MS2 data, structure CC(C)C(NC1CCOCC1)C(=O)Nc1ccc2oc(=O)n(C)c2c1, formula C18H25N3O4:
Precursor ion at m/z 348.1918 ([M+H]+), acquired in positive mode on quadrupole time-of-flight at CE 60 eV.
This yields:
67.0549 / 24 C5H7+; 72.0816 / 44 C4H10N+; 84.0813 / 16 C5H10N+; 108.0452 / 14 C6H6NO+; 112.1125 / 100 C7H14N+; 156.1385 / 17 C9H18NO+; 163.0506 / 12 C8H7N2O2+; 177.0663 / 22 C9H9N2O2+
